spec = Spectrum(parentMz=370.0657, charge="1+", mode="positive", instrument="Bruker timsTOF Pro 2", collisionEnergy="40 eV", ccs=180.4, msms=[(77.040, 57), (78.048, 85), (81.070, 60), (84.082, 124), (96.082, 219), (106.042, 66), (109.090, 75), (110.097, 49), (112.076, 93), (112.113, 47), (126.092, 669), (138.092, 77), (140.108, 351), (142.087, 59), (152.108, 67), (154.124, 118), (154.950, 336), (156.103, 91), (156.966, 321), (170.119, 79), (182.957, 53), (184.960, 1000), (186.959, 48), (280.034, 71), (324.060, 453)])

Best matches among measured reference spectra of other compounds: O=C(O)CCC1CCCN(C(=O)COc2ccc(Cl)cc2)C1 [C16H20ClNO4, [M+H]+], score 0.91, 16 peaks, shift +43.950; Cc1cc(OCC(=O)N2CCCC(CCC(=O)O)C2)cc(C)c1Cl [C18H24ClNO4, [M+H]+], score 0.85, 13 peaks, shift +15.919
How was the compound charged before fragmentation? [M+H]+
Proposed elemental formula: C16H20BrNO4
For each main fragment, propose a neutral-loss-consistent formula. 324.060 C15H19BrNO2+, 184.960 C7H6BrO+, 156.966 C6H6Br+, 154.950 C6H4Br+, 140.108 C8H14NO+, 126.092 C7H12NO+, 96.082 C6H10N+, 84.082 C5H10N+
Which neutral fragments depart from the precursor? CH2O2 (formic acid (or H2O + CO)) to 324.060
Suggested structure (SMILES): O=C(O)CCC1CCCN(C(=O)COc2ccc(Br)cc2)C1
